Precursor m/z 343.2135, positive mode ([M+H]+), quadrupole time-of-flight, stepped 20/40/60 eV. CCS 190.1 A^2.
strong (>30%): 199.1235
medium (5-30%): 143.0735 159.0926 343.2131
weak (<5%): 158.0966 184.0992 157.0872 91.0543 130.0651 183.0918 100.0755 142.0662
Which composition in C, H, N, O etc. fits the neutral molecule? C19H26N4O2
Which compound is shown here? (2R,4S)-N-{1-[4-(3,5-dimethyl-1H-pyrazol-1-yl)phenyl]ethyl}-4-methoxypyrrolidine-2-carboxamide
Canonical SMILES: c1c(C)nn(-c2ccc(C(C)NC(=O)C3CC(OC)CN3)cc2)c1C
